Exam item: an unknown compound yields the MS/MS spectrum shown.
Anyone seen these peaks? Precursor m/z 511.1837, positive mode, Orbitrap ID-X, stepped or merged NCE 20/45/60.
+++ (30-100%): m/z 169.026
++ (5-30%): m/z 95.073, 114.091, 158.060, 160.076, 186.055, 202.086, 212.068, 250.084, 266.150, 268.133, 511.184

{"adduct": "[M+H]+", "formula": "C28H25F3N2O4", "smiles": "c1(C#CCN2CCC(CCC(=O)c3ccnc4ccc(OC)cc34)C(C(=O)O)C2)cc(F)cc(F)c1F"}
